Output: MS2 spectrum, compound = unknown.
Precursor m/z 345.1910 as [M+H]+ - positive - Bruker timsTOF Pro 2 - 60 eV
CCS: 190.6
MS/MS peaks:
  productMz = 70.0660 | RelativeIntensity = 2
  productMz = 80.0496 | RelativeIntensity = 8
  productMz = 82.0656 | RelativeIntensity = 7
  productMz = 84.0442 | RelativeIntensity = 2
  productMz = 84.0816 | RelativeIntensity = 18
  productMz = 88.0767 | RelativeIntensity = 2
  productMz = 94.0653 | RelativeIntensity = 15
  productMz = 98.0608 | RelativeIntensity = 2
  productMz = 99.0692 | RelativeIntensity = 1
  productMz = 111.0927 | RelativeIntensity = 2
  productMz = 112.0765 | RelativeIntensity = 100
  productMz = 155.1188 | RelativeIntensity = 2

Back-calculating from [M+H]+, 345.1910 - 1.0073 yields a neutral mass of 344.1837 Da.
Mass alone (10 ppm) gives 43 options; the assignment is C18H24N4O3, error -3.2 ppm, RDBE 9.
Explaining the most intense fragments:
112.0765 C6H10NO+, loss of C12H15N3O2
94.0653 C6H8N+, loss of C12H17N3O3
84.0816 C5H10N+, loss of C13H15N3O3
82.0656 C5H8N+, loss of C13H17N3O3
80.0496 C5H6N+, loss of C13H19N3O3
Candidate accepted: C12CN(Cc3nc(-c4ccc(C)c(OC)c4)no3)CC1OCCN2C, C18H24N4O3.
